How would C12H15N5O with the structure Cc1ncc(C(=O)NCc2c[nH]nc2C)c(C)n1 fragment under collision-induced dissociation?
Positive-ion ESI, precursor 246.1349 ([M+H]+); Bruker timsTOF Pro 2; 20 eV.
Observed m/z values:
83.0614 (2), 94.0293 (3), 95.0610 (62), 96.0452 (3), 110.0718 (2), 135.0559 (55), 137.0715 (6), 152.0825 (100), 164.0826 (38), 229.1092 (5), 246.1359 (66)
CCS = 163.5
